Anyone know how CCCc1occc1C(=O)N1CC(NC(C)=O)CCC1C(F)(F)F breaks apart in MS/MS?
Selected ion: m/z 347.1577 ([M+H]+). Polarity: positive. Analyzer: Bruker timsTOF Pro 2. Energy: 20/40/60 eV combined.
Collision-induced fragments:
- 79.0551 | 50
- 81.0343 | 24
- 81.0708 | 53 = C6H9+
- 91.0548 | 67 = C7H7+
- 109.0288 | 80 = C6H5O2+
- 109.0654 | 34
- 119.0496 | 24 = C8H7O+
- 137.0606 | 999
